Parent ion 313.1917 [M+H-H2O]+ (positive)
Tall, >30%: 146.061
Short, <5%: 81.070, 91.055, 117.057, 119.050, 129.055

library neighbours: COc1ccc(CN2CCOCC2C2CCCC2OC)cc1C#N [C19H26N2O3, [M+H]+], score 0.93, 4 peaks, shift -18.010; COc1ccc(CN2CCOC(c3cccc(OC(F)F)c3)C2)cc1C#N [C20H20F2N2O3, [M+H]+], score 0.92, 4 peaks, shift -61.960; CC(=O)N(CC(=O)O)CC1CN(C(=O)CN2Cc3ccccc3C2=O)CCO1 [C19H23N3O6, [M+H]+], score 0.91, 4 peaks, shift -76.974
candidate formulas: C12H26N8OS (-0.1 ppm), C16H27FN2O4 (-1.5 ppm), C19H26N2O3 (+2.0 ppm), C12H23FN8O2 (+6.6 ppm), C17H25F3N2O (+9.4 ppm); 25 CHNOPSFCl formulas within 10 ppm
formula: C19H26N2O3
fragments: 146.061 C9H8NO+
rdbe: 8
smiles: CC(O)(CNC(=O)CN1Cc2ccccc2C1=O)C1CCCCC1
instrument: Bruker timsTOF Pro 2
collision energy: 40 eV
ccs: 185.0
